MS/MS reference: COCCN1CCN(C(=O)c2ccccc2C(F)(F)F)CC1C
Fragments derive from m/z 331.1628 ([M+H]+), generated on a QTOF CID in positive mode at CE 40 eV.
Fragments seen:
{"peaks": [[102.0916,3,"C5H12NO+"],[145.0264,14,"C7H4F3+"],[150.0351,3,"C8H5FNO+"],[173.0214,100,"C8H4F3O+"],[256.0947,36,"C13H13F3NO+"],[274.1049,6,"C13H15F3NO2+"]]}
